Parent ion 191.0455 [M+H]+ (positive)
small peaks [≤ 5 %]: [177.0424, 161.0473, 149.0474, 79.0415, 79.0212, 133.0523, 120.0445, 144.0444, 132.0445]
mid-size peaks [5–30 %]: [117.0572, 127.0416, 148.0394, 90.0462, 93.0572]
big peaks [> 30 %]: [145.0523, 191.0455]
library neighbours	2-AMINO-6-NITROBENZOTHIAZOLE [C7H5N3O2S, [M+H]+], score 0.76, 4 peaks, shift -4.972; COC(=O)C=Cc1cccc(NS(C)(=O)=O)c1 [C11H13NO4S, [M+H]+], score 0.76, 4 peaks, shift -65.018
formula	C9H6N2O3
neutral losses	NO2 (a nitro radical) to 145.0523
class	Organoheterocyclic compounds > Quinolines and derivatives > Nitroquinolines and derivatives
groups	phenol, nitro, benzene ring, pyridine
smiles	O=[N+]([O-])c1ccc(O)c2ncccc12
name	Nitroxoline
instrument	Orbitrap ID-X
collision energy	NCE 20/45/60 merged
